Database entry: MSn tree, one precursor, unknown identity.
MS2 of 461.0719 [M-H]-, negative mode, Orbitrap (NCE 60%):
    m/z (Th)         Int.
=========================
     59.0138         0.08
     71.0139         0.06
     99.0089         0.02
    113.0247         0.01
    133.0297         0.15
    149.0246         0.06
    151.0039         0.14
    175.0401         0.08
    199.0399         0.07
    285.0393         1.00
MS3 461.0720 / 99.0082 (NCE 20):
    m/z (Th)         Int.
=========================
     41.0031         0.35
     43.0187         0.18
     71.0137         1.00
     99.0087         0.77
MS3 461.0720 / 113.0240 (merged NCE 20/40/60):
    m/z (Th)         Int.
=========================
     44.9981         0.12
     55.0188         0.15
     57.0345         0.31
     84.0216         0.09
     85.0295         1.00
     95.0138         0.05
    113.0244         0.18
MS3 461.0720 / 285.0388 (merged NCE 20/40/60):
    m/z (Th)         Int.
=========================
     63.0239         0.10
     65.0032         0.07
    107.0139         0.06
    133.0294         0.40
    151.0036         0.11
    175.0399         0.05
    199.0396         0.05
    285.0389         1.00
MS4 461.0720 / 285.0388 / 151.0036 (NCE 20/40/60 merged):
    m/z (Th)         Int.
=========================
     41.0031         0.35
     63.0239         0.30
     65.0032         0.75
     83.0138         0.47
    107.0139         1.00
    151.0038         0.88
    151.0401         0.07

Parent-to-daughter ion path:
C21H17O12-, minus C17H14O9 gives C4H3O3-
C21H17O12-, minus C16H12O9 gives C5H5O3-
C21H17O12-, minus C6H8O6 gives C15H9O6-
FORMULA: C21H18O12
CLASS: Flavonoid glycosides
SMILES: O=C(O)C1OC(Oc2cc(O)c3c(=O)cc(-c4ccc(O)c(O)c4)oc3c2)C(O)C(O)C1O
NAME: Luteolin-7-glucuronide
